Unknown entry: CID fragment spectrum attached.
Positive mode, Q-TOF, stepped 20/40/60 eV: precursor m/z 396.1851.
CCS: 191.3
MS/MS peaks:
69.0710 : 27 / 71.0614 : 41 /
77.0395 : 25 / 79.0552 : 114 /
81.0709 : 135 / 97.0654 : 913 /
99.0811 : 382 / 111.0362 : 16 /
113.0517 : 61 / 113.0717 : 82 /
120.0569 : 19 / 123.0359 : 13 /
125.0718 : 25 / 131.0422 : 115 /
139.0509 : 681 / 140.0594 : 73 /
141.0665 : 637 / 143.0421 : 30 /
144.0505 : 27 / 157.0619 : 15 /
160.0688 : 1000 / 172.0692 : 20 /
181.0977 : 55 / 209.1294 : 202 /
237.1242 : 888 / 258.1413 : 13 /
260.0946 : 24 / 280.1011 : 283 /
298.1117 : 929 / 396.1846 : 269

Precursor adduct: [M+H]+
If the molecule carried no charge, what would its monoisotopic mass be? 395.1769
Molecular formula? C18H23F2N5O3
Which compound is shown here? N-{[4-(difluoromethyl)pyrimidin-2-yl]methyl}-1,3-dimethyl-5-[(oxan-2-yl)methoxy]-1H-pyrazole-4-carboxamide
Output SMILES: Cc1nn(C)c(OCC2CCCCO2)c1C(=O)NCc1nccc(C(F)F)n1
